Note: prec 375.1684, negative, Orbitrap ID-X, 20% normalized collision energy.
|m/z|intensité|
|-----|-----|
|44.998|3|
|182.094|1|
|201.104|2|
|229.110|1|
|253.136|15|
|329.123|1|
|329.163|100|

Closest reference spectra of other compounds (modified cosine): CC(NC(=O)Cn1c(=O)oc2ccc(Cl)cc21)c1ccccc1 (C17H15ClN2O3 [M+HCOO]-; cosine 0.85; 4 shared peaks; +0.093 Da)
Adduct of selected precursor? [M+HCOO]-
What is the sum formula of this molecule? C17H22N4O3
Major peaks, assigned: 329.163 C17H21N4O3-
Proposed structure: CC(NC(=O)Cn1cc(C2(O)CCOCC2)nn1)c1ccccc1
